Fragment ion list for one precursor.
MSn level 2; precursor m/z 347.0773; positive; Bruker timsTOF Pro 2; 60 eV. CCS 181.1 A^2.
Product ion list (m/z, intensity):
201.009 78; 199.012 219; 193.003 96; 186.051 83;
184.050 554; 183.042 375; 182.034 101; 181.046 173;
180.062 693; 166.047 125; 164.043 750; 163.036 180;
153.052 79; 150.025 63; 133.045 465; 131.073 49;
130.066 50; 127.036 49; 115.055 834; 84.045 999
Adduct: [M+H]+
Neutral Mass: 346.0696
Precursor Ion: C15H15ClF3N2O2+
Fragments: 193.003 C8H5ClF3+; 186.051 C9H7F3N+; 184.050 C10H7F3+; 183.042 C10H6F3+; 180.062 C10H8F2N+; 164.043 C10H6F2+; 115.055 C9H7+; 84.045 C4H6NO+
Formula: C15H14ClF3N2O2
Rdbe: 8
Groups: amide; lactam; benzene ring; trifluoromethyl; aryl chloride
Smiles: O=C1CCC(C(=O)NC2(c3cc(C(F)(F)F)ccc3Cl)CC2)N1
